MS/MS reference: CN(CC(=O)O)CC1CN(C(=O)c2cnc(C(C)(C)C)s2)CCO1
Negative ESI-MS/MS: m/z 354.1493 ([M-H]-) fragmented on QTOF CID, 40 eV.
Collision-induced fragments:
strong (>30%): 86.025 [C3H4NO2-] 88.041 [C3H6NO2-] 140.055 [C7H10NS-]
medium (5-30%): 227.083
weak (<5%): 144.067 [C6H10NO3-] 144.069
CCS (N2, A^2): 183.6
